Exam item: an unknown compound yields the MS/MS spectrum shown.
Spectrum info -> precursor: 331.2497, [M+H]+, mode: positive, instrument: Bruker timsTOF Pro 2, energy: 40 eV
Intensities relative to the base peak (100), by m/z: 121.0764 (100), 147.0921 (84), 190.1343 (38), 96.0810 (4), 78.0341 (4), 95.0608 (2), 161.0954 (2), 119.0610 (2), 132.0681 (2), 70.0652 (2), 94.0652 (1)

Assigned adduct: [M+H]+. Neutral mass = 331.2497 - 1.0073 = 330.2424 Da.
Candidates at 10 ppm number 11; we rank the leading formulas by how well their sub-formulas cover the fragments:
C19H30N4O +1.4 ppm, 100%
C12H27FN10 +6.1 ppm, 49%
C17H35N2O2P -3.6 ppm, 20%
C18H35ClN2O -4.1 ppm, 18%
C19H30N4O was retained as the molecular formula: +1.4 ppm, RDBE 7, best fragment agreement.
Fragment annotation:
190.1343 C11H16N3+, loss of C8H15NO
147.0921 C9H11N2+, loss of C10H20N2O
121.0764 C7H9N2+, loss of C12H22N2O
96.0810 C6H10N+, loss of C13H21N3O
78.0341 C5H4N+, loss of C14H27N3O
The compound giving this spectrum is N-(4-methylcyclohexyl)-2-[4-(pyridin-2-yl)piperazin-1-yl]propanamide, C19H30N4O, SMILES CC1CCC(NC(=O)C(C)N2CCN(c3ccccn3)CC2)CC1.
